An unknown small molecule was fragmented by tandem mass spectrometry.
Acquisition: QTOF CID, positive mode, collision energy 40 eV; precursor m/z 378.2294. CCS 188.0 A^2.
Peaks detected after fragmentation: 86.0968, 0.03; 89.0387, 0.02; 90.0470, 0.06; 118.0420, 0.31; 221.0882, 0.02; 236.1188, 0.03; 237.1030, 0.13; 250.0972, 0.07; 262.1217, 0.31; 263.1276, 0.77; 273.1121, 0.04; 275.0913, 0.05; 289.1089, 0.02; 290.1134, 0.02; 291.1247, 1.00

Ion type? [M+H]+
What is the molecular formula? C22H27N5O
Present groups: amide; tertiary amine; benzene ring
Suggested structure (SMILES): c1(CN(CC)C(C)C)ccc(C(=O)Nc2cccc(-c3n[nH]c(C)n3)c2)cc1
